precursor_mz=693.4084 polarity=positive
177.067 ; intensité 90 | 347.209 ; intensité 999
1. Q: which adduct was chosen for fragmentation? [2M+H]+
2. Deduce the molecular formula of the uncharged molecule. C18H26N4O3
3. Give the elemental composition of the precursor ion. C36H53N8O6+
4. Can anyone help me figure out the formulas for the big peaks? 347.209 C18H27N4O3+, 177.067 C9H9N2O2+
5. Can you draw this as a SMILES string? NC(=O)NCc1ccc(C(=O)N2CCN(C3CCOCC3)CC2)cc1
6. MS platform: Bruker timsTOF Pro 2
7. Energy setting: 40 eV
8. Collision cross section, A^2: 270.5
